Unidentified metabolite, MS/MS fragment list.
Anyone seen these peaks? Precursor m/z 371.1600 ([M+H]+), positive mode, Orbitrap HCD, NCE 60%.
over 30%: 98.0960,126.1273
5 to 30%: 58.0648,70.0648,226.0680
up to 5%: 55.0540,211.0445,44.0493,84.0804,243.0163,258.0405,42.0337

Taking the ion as [M+H]+, the neutral mass is 371.1600 - 1.0073 = 370.1527 Da.
42 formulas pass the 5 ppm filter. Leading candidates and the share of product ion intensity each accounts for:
C11H24F2N8S2 -1.7 ppm, 98%
C13H22N8O3S -2.3 ppm, 99%
C21H26N2S2 -2.7 ppm, 100%
C15H22F4N2O4 +3.1 ppm, 98%
The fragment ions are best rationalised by C21H26N2S2 (delta -2.7 ppm, RDBE 10).
Consistent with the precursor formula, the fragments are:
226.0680 C14H12NS+, loss of C7H15NS
126.1273 C8H16N+, loss of C13H11NS2
98.0960 C6H12N+, loss of C15H15NS2
70.0648 C4H8N+, loss of C17H19NS2
58.0648 C3H8N+, loss of C18H19NS2
Observed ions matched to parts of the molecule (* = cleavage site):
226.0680 *CCN1c2ccccc2Sc2ccc(*)cc21
126.1273 *CCC1CCCCN1C
98.0960 *C1CCCCN1C
70.0648 *CCCN(*)C
What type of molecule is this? Phenothiazines
Conclusion: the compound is CSc1ccc2c(c1)N(CCC1CCCCN1C)c1ccccc1S2, formula C21H26N2S2.
